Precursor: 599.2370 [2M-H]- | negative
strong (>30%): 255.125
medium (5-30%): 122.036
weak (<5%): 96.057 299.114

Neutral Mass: 300.1222
Formula: C15H16N4O3
Smiles: Cc1n[nH]c(CC(=O)N2CCc3ccccc3C2C(=O)O)n1
Name: 2-[2-(3-methyl-1H-1,2,4-triazol-5-yl)acetyl]-1,2,3,4-tetrahydroisoquinoline-1-carboxylic acid
Instrument: Bruker timsTOF Pro 2
Collision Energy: 40 eV
Ccs: 237.6
